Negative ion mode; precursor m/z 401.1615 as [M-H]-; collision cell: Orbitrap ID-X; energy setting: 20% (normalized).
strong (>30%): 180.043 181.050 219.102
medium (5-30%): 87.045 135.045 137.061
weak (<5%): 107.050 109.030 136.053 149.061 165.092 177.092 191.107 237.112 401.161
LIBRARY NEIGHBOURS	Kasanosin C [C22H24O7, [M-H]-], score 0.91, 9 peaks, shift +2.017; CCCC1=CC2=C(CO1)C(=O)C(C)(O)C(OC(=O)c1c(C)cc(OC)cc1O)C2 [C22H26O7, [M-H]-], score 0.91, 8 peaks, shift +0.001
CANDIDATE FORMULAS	C15H32ClFN4OS2 (-0.6 ppm), C17H36Cl2N2S2 (-2.3 ppm), C22H26O7 (+2.3 ppm), C16H33ClFN2O2PS (+3.7 ppm); 61 CHNOPSFCl formulas within 5 ppm
FORMULA	C22H26O7
PRECURSOR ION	C22H25O7-
FRAGMENTS	219.102 C13H15O3-; 181.050 C9H9O4-; 180.043 C9H8O4-; 177.092 C11H13O2-; 149.061 C9H9O2-; 137.061 C8H9O2-; 135.045 C8H7O2-; 87.045 C4H7O2-
RDBE	10
CLASS	Organoheterocyclic compounds > Azaphilones
GROUPS	ester; ketone; phenol; alcohol; methoxy; benzene ring
SMILES	CCCC1=CC2=C(CO1)C(=O)C(C)(OC(=O)c1c(C)cc(OC)cc1O)C(O)C2
